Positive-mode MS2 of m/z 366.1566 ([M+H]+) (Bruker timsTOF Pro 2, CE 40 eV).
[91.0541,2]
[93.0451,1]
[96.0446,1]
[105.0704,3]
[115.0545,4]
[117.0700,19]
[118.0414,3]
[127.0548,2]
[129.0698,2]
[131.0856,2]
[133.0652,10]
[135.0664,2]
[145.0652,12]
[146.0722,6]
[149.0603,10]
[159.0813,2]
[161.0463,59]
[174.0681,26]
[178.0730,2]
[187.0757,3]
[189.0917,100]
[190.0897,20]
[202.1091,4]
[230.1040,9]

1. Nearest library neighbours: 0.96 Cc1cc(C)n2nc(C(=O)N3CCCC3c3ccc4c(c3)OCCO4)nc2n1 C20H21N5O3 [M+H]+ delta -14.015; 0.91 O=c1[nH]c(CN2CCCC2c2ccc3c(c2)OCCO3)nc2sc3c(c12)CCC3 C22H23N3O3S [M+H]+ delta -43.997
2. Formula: C19H19N5O3
3. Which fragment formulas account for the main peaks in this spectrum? 230.1040 C11H12N5O+; 189.0917 C12H13O2+; 161.0463 C7H5N4O+; 149.0603 C9H9O2+; 145.0652 C10H9O+; 133.0652 C9H9O+; 117.0700 C9H9+; 115.0545 C9H7+
4. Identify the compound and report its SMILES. Cc1ccnc2nc(C(=O)N3CCCC3c3ccc4c(c3)OCCO4)nn12
5. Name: 2-(2,3-dihydro-1,4-benzodioxin-6-yl)-1-{7-methyl-[1,2,4]triazolo[1,5-a]pyrimidine-2-carbonyl}pyrrolidine
